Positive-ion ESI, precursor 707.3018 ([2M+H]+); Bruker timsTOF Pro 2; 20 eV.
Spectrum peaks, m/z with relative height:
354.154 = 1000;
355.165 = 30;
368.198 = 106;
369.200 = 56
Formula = C16H18F3N5O
Fragments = 354.154 C16H19F3N5O+
Rdbe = 9
